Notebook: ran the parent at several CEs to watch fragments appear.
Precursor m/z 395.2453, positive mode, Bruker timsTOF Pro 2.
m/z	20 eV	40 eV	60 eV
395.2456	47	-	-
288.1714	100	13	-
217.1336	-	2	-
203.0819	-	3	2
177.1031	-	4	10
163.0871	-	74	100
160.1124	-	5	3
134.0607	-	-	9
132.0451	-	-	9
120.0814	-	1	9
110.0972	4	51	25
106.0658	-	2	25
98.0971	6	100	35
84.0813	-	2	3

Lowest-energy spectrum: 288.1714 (C16H22N3O2+) on top. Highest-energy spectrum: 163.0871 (C9H11N2O+) on top.
Q: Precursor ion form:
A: [M+H]+
Q: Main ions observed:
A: 288.1714 C16H22N3O2+; 163.0871 C9H11N2O+; 110.0972 C7H12N+; 106.0658 C7H8N+; 98.0971 C6H12N+
Q: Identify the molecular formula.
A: C23H30N4O2
Q: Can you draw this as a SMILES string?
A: CNC(=O)c1cccc(NC(=O)C(C)N2CCC(N(C)c3ccccc3)CC2)c1
